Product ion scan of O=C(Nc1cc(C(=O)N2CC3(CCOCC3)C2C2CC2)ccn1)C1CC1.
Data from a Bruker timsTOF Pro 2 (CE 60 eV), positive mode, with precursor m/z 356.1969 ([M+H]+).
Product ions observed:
strong (>30%): 94.0528 150.0668
medium (5-30%): 69.0337 90.0343 93.0447 105.0450 121.0400 122.0475 133.0401 161.0715 189.0660
weak (<5%): 79.0545 91.0548 138.0668 162.0793 200.0823
